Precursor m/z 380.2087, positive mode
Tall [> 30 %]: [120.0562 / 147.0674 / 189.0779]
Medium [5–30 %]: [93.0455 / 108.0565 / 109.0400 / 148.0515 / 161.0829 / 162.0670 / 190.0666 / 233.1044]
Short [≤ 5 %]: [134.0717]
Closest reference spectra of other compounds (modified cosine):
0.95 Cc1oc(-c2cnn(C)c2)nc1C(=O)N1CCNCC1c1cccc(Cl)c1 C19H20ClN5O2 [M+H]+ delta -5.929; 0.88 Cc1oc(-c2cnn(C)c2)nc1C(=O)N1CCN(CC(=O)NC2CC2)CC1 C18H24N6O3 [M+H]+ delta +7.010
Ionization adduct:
[M+H]+
Neutral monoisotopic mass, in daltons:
379.2008
Which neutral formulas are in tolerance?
C21H25N5O2 (+1.6 ppm), C15H27F2N5O4 (-4.4 ppm), C18H31F2NO3S (+5.7 ppm); 43 CHNOPSFCl formulas within 10 ppm
Give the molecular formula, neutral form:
C21H25N5O2
For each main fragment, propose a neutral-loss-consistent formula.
189.0779 C9H9N4O+; 162.0670 C8H8N3O+; 148.0515 C7H6N3O+; 147.0674 C7H7N4+; 120.0562 C6H6N3+
Detected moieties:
amide; secondary amine; benzene ring; piperazine; pyrazole
SMILES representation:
CCc1ccc(C2CNCCN2C(=O)c2nc(-c3cnn(C)c3)oc2C)cc1
So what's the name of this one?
2-(4-ethylphenyl)-1-[5-methyl-2-(1-methyl-1H-pyrazol-4-yl)-1,3-oxazole-4-carbonyl]piperazine
MS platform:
Bruker timsTOF Pro 2
Which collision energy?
60 eV
Collision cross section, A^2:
202.4
